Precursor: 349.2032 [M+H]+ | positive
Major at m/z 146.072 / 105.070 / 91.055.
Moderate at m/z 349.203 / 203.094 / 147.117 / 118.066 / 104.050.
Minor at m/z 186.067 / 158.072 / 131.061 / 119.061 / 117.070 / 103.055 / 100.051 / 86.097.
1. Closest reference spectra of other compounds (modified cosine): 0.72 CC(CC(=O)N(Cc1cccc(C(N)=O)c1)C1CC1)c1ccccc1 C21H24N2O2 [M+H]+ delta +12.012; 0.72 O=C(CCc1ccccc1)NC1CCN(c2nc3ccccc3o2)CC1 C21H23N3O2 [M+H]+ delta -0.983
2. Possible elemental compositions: C21H24N4O (+2.6 ppm), C11H22F2N10O (+3.8 ppm), C12H27F3N4O4 (-7.2 ppm); 32 CHNOPSFCl formulas within 10 ppm
3. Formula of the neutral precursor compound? C21H24N4O
4. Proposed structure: CC(C)(C)C(NC(=O)Cn1cnc(-c2ccccc2)n1)c1ccccc1
5. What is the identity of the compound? N-(2,2-dimethyl-1-phenylpropyl)-2-(3-phenyl-1H-1,2,4-triazol-1-yl)acetamide
6. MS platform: Bruker timsTOF Pro 2
7. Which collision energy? 40 eV
8. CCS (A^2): 196.4
